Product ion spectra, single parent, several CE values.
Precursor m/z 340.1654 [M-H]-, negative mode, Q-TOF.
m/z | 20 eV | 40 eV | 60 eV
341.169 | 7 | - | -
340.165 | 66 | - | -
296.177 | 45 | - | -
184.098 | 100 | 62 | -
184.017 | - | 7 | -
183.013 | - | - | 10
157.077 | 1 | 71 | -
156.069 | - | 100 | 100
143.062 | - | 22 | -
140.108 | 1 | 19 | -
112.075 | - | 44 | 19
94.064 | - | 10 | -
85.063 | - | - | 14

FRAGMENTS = 296.177 C18H22N3O-, 184.098 C9H14NO3-, 112.075 C6H10NO-
FORMULA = C19H23N3O3
SMILES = OC(=O)CC1CN(Cc2cc(-c3ccccc3)n[nH]2)C2(CCC2)CO1
